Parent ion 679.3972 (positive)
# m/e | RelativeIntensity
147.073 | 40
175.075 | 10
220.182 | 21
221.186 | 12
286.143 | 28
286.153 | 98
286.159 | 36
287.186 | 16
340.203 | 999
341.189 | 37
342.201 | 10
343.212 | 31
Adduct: [2M+H]+. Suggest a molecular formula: C20H25N3O2. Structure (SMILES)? Cc1cc(C2CCCN(C(=O)c3ccccc3OC3CCC3)C2)n[nH]1. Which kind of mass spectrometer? Bruker timsTOF Pro 2. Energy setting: 40 eV.
